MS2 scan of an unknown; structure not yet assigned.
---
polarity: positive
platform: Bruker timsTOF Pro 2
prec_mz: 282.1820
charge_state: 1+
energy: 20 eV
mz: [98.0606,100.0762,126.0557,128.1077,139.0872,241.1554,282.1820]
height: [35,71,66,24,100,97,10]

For [M+H]+ the neutral molecule weighs 282.1820 - 1.0073 = 281.1747.
Against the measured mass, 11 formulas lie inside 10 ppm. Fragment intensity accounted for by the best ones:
C14H23N3O3 +2.8 ppm, 100%
C12H25F2N3S +3.6 ppm, 25%
C9H24ClN7O +5.8 ppm, 49%
C8H24N7O2P +6.5 ppm, 58%
Top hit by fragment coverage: C14H23N3O3 [+2.8 ppm, RDBE 5]
Fragment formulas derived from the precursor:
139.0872 C7H11N2O+, loss of C7H13NO2
128.1077 C7H14NO+, loss of C7H10N2O2
126.0557 C6H8NO2+, loss of C8H16N2O
100.0762 C5H10NO+, loss of C9H14N2O2; methylene-morpholinium
98.0606 C5H8NO+, loss of C9H16N2O2
Everything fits Cc1onc(C)c1N(C)CC(=O)N1CC(C)OC(C)C1, a C14H23N3O3 molecule.
